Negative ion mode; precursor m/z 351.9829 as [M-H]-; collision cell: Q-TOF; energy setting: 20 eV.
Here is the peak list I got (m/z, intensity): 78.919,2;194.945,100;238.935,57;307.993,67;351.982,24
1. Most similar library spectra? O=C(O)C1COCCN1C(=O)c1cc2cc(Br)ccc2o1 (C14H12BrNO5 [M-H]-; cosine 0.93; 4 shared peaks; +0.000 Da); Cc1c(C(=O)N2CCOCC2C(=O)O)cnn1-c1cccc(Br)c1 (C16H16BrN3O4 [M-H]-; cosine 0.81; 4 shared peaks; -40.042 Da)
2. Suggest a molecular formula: C14H12BrNO5
3. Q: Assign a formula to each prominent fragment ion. 307.993 C13H11BrNO3-, 194.945 C8H4BrO-
4. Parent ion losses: CO2 (carbon dioxide) to 307.993
5. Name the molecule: 4-(7-bromo-1-benzofuran-2-carbonyl)morpholine-3-carboxylic acid
6. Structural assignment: O1CCN(C(=O)c2cc3cccc(Br)c3o2)C(C(=O)O)C1
